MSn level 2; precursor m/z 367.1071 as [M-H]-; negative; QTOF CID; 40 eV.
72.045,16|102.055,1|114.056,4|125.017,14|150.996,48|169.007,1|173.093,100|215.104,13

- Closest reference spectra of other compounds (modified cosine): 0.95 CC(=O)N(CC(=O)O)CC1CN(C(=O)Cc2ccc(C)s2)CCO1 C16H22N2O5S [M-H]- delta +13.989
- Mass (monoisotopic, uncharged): 368.1139
- Assigned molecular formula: C17H21ClN2O5
- Formula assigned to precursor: C17H20ClN2O5-
- In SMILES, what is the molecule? CC(=O)N(CC(=O)O)CC1CN(C(=O)Cc2cccc(Cl)c2)CCO1
- What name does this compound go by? 2-[N-({4-[2-(3-chlorophenyl)acetyl]morpholin-2-yl}methyl)acetamido]acetic acid
